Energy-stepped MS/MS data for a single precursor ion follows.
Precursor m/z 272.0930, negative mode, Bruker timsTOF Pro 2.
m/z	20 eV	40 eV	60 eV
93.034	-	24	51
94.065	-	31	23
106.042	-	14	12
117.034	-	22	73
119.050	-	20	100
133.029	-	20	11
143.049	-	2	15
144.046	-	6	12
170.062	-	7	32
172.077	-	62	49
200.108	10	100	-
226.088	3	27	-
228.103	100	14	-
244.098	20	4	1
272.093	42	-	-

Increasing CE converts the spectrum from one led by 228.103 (C14H14NO2-) to one led by 119.050 (C8H7O-).
adduct	[M-H]-
fragments	244.098 C14H14NO3-, 228.103 C14H14NO2-, 226.088 C14H12NO2-, 200.108 C13H14NO-, 172.077 C11H10NO-, 170.062 C11H8NO-, 144.046 C9H6NO-, 119.050 C8H7O-
formula	C15H15NO4
smiles	O=C(O)C1CCCCN1C(=O)c1coc2ccccc12
